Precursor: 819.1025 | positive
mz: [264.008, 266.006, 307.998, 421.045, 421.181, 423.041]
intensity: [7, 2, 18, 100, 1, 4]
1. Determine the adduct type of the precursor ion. [2M+Na]+
2. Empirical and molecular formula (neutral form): C16H16Cl2N4O4
3. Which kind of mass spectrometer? Bruker timsTOF Pro 2
4. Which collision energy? 40 eV
